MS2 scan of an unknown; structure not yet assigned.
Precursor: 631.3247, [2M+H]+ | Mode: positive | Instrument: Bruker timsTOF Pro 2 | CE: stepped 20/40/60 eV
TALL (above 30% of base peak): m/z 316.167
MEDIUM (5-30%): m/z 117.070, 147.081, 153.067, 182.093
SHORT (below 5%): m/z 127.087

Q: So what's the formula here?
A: C17H21N3O3
Q: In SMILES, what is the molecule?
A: N#CCC1(O)CCN(C(=O)NCc2cccc3c2CCOC3)C1
Q: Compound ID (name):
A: 3-(cyanomethyl)-N-[(3,4-dihydro-1H-2-benzopyran-5-yl)methyl]-3-hydroxypyrrolidine-1-carboxamide
